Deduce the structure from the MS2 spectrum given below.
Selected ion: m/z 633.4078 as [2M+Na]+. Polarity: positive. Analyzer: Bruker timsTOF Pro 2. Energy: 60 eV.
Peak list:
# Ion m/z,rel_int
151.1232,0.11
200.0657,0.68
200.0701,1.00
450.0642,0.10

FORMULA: C17H27N3O2
SMILES: c1cccc(CNC(=O)NCCN2CCCCC2)c1COC
NAME: 3-{[2-(methoxymethyl)phenyl]methyl}-1-[2-(piperidin-1-yl)ethyl]urea
